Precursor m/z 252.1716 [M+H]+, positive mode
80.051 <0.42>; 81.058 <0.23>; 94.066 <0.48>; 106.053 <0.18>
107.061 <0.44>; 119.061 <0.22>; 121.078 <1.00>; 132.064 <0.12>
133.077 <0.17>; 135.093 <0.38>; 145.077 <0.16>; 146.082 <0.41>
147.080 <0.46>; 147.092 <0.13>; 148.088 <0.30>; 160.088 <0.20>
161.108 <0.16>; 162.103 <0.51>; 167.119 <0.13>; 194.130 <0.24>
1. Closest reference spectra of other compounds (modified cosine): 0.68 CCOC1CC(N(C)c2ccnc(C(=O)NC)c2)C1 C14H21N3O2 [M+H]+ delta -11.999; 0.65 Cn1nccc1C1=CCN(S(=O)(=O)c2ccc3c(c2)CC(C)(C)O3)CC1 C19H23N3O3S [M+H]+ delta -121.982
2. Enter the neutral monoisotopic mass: 251.1634
3. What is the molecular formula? C13H21N3O2
4. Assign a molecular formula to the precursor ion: C13H22N3O2+
5. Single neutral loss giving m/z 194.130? C3H6O
6. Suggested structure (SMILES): C(OC)c1nc(C)cc(N(CC(C)O)C2CC2)n1
7. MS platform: Bruker timsTOF Pro 2
8. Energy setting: 40 eV
9. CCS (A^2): 160.1
